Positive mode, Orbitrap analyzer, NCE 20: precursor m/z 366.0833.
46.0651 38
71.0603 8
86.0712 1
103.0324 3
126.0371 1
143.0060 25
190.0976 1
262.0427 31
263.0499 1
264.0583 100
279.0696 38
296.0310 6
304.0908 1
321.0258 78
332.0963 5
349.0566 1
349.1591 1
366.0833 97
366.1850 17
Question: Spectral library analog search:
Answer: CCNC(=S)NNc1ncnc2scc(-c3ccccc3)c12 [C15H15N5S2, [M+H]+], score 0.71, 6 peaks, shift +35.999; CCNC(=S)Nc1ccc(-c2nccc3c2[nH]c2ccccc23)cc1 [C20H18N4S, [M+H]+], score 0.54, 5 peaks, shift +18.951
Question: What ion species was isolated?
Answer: [M+H]+
Question: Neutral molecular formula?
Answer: C17H17ClFN3OS
Question: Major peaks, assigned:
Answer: 321.0258 C15H11ClFN2OS+, 264.0583 C14H12ClFNO+, 46.0651 C2H8N+
Question: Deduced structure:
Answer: CCNC(=S)NN=Cc1cccc(OCc2c(F)cccc2Cl)c1
